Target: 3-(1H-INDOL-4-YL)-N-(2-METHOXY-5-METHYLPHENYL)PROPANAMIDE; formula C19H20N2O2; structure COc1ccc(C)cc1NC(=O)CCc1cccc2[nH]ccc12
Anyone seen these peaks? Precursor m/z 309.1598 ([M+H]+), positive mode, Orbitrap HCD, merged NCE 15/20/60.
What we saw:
123.067, 222 [C7H9NO+] / 130.065, 1000 [C9H8N+] / 138.091, 609 [C8H12NO+] / 144.081, 60 [C10H10N+] / 172.076, 552 [C11H10NO+] / 309.159, 106 [C19H21N2O2+]
